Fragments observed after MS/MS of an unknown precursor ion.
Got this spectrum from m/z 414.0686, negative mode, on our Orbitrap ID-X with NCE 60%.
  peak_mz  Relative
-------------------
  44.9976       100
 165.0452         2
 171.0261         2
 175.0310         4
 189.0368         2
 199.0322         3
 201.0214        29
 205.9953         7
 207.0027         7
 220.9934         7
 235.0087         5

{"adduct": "[M+HCOO]-", "formula": "C19H16ClN3OS", "smiles": "O=C(CSc1ccc(-c2ccc(Cl)cc2)nn1)NCc1ccccc1"}
